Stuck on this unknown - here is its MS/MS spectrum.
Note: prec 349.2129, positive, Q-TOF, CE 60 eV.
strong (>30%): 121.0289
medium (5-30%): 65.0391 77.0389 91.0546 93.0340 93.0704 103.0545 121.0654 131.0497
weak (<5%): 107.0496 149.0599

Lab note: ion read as [M+H]+, so M = 349.2129 - 1.0073 = 348.2056 Da.
31 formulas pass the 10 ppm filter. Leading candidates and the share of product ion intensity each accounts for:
C19H28N2O4 +2.1 ppm, 100%
C24H28O2 -9.5 ppm, 100%
C15H24N8O2 +9.8 ppm, 100%
The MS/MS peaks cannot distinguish C19H28N2O4 from C24H28O2. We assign C19H28N2O4 (+2.1 ppm error, RDBE 7).
The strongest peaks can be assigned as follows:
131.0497 C9H7O+, loss of C10H22N2O3
121.0654 C8H9O+, loss of C11H20N2O3
121.0289 C7H5O2+, loss of C12H24N2O2
103.0545 C8H7+, loss of C11H22N2O4
93.0340 C6H5O+, loss of C13H24N2O3
Match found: C19H28N2O4 / CCOc1ccccc1C(=O)OCC(=O)NC1CCN(C(C)C)CC1
